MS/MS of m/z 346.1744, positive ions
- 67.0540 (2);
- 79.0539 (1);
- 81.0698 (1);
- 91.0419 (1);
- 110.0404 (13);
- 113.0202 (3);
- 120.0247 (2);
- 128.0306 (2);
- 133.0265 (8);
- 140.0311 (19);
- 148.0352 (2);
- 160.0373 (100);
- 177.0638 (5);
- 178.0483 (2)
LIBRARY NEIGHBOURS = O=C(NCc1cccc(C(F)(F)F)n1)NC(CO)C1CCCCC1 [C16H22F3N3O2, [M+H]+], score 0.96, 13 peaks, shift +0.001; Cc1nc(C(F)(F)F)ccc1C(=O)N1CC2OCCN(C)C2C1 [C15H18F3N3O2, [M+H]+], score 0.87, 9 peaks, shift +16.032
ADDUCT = [M+H]+
FORMULA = C16H22F3N3O2
GROUPS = urea; pyridine; trifluoromethyl
SMILES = CC1(C)CC(CNC(=O)NCc2cccc(C(F)(F)F)n2)CCO1
INSTRUMENT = Bruker timsTOF Pro 2
COLLISION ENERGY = 60 eV
CCS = 181.6
